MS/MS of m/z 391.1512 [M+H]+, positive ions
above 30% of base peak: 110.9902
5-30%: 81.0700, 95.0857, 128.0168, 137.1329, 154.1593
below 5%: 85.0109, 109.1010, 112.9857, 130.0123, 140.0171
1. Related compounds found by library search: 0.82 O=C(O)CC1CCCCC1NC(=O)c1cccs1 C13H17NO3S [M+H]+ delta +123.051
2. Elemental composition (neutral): C20H26N2O2S2
3. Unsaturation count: 9
4. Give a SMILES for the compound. CC1(C)CC(NC(=O)c2cccs2)CC(C)(CNC(=O)c2cccs2)C1
5. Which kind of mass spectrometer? Bruker timsTOF Pro 2
6. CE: 40 eV
7. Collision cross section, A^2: 191.2
